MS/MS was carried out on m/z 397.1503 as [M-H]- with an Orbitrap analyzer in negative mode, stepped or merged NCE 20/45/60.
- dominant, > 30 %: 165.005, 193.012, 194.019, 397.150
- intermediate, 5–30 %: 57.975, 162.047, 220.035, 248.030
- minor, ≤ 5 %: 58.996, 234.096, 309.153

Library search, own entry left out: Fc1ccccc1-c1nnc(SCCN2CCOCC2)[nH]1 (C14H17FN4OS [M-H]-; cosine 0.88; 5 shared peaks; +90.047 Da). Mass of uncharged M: 398.1577. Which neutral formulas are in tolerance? C21H23FN4OS (-0.2 ppm), C12H26N6O7S (-2.0 ppm), C16H23F5N4S (+3.1 ppm), C23H24ClFN2O (+3.7 ppm), C15H25ClF6N2O (+4.1 ppm); 67 CHNOPSFCl formulas within 5 ppm. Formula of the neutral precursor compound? C21H23FN4OS. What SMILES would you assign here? CC(CCc1ccccc1)NC(=O)C(C)Sc1n[nH]c(-c2ccccc2F)n1.
